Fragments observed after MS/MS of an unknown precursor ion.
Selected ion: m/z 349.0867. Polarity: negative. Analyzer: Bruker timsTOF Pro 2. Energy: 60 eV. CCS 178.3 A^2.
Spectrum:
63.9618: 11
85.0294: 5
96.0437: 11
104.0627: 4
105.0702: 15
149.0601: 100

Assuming [M-H]-, subtracting the adduct gives 349.0867 + 1.0073 = 350.0940 Da for the neutral.
The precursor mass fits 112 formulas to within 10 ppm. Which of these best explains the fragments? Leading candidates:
C14H12F2N6O3 +0.2 ppm, 93%
C16H18N2O5S +1.0 ppm, 100%
C14H20F2N2O2S2 +1.6 ppm, 100%
C13H19FN2O6S -2.3 ppm, 100%
C11H19ClN6O3S +3.4 ppm, 100%
Fragment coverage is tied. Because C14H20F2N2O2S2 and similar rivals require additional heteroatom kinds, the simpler C16H18N2O5S is chosen (+1.0 ppm; RDBE 9).
Fragment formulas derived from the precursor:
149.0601 C9H9O2-, loss of C7H8N2O3S
105.0702 C8H9-, loss of C8H8N2O5S
104.0627 C8H8-, loss of C8H9N2O5S
96.0437 C5H6NO-, loss of C11H11NO4S
63.9618 O2S-, loss of C16H17N2O3
Fragment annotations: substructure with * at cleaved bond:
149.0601 *c1cc(C(=O)O)c(C)cc1C
105.0702 *c1cc(*)c(C)cc1C
104.0627 *c1cc(*)c(C)cc1C
So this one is 5-[(5-cyclopropyl-3-methyl-1,2-oxazol-4-yl)sulfamoyl]-2,4-dimethylbenzoic acid, C16H18N2O5S, with SMILES Cc1cc(C)c(S(=O)(=O)Nc2c(C)noc2C2CC2)cc1C(=O)O.
